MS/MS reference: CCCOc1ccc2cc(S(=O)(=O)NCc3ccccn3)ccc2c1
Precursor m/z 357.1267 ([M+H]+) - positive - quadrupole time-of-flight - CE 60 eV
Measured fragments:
- large, above 30% of base peak: 115.0548 [C9H7+] / 131.0496 / 143.0496 [C10H7O+]
- medium, 5-30%: 92.0501 [C6H6N+] / 142.0415 [C10H6O+] / 159.0450
- small, below 5%: 89.0391 / 103.0548 / 114.0469 [C9H6+] / 171.0559
Collision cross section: 189.2
